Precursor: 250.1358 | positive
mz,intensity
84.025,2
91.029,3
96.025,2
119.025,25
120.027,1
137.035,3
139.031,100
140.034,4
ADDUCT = [M+H]+
NEUTRAL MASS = 249.1277
FORMULA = C13H16FN3O
FRAGMENTS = 139.031 C6H4FN2O+, 119.025 C6H3N2O+, 91.029 C5H3N2+
SMILES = O=C(Nc1ccc(F)nc1)N1CC(C2CCC2)C1
INSTRUMENT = Bruker timsTOF Pro 2
COLLISION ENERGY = 40 eV
